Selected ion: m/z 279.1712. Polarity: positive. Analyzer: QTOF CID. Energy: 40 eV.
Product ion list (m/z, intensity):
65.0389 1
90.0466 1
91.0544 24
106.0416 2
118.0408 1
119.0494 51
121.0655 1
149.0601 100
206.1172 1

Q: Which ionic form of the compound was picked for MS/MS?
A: [M+H]+
Q: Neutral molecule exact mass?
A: 278.1630
Q: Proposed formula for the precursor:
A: C15H23N2O3+
Q: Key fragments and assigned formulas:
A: 149.0601 C9H9O2+, 119.0494 C8H7O+, 91.0544 C7H7+
Q: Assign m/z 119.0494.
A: C8H7O+
Q: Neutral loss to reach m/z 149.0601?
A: C6H14N2O
Q: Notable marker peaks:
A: 91.0544 = benzyl/tropylium
Q: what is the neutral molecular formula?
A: C15H22N2O3
Q: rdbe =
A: 6
Q: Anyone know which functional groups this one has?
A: ester; amide; methoxy; tertiary amine; benzene ring
Q: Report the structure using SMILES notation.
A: CCNC(=O)CN(CC)Cc1cccc(C(=O)OC)c1
